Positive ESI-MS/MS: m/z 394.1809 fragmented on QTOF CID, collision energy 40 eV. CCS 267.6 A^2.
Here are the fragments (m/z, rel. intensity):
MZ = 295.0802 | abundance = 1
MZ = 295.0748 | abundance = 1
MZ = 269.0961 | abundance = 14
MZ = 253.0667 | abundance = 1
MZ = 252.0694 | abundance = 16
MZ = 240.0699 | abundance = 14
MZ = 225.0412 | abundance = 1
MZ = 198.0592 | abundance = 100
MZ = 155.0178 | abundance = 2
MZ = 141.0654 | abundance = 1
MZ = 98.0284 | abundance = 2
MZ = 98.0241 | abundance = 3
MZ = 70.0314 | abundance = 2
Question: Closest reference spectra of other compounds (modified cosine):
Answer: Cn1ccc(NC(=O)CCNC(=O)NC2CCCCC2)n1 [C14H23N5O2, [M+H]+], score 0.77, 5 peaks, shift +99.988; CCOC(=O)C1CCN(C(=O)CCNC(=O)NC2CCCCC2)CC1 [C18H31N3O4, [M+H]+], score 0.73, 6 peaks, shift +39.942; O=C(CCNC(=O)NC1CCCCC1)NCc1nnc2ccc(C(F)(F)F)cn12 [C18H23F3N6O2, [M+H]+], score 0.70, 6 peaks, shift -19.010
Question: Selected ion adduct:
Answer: [M+H]+
Question: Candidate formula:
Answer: C19H27N3O4S
Question: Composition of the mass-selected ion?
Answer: C19H28N3O4S+
Question: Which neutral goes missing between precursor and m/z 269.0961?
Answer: C7H11NO
Question: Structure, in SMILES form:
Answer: O=C(NCCC(=O)N1CCS(=O)(=O)c2ccccc2C1)NC1CCCCC1
